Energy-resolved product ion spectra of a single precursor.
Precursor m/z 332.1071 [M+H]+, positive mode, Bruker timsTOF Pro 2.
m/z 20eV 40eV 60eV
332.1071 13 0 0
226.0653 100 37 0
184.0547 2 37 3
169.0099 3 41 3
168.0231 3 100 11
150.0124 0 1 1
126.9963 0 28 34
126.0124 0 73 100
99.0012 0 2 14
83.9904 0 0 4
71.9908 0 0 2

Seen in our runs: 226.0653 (C9H12N3O2S+) tops the low-energy scan, 126.0124 (C4H4N3S+) tops the high-energy scan.
- Base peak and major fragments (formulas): 226.0653 C9H12N3O2S+; 184.0547 C7H10N3OS+; 168.0231 C6H6N3OS+; 126.9963 C4H3N2OS+; 126.0124 C4H4N3S+; 99.0012 C3H3N2S+
- Suggest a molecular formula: C16H17N3O3S
- Candidate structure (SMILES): CC(=O)Nc1nc(C(=O)N2Cc3ccccc3OCC2C)cs1
